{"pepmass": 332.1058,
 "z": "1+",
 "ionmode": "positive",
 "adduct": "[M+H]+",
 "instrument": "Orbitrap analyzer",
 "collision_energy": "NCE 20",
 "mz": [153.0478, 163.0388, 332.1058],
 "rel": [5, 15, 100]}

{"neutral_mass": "331.0991", "formula": "C16H17N3O3S", "fragments": "163.0388 C9H7O3+, 153.0478 C7H9N2S+", "rdbe": "10", "smiles": "c1csc(N2CCC(NC(=O)c3ccc(C(=O)OC)cc3)C2)n1"}
